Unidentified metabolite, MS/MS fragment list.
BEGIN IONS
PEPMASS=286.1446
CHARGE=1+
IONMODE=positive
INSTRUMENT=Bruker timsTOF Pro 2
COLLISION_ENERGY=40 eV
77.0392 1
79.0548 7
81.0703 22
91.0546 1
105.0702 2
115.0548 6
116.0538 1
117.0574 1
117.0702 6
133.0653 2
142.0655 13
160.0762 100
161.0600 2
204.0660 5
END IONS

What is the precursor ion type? [M+H]+. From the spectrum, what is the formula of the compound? C17H19NO3. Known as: 2-(cyclohex-3-ene-1-carbonyl)-1,2,3,4-tetrahydroisoquinoline-8-carboxylic acid. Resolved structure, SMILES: C1=CCC(C(=O)N2CCc3cccc(C(=O)O)c3C2)CC1.
